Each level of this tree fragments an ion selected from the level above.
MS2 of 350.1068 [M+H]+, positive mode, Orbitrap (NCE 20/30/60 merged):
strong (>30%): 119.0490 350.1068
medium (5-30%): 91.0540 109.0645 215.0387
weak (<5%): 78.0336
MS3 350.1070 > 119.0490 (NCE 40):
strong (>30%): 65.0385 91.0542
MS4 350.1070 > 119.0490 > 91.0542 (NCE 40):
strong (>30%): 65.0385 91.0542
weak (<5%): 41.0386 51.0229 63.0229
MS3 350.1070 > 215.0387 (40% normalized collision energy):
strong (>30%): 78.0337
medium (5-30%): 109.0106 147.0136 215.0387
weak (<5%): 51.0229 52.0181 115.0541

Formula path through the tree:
C18H16N5OS+ -(C10H9N5S)-> C8H7O+ -(CO)-> C7H7+
C18H16N5OS+ -(C8H9NO)-> C10H7N4S+
Suggest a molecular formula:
C18H15N5OS
Which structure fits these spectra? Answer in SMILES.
c1(C(=O)NCc2nnc3ccc(-c4ccsc4)nn23)ccccc1C
